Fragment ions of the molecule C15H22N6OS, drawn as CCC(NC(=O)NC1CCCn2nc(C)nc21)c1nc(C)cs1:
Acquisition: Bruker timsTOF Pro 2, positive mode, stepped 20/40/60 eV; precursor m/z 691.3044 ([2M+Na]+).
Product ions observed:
mass: 357.148 201.073 179.061 175.095
relative abundance: 100 6 14 3
assignment: [C15H22N6NaOS+] - [C7H12N2NaS+] [C7H12N4Na+]
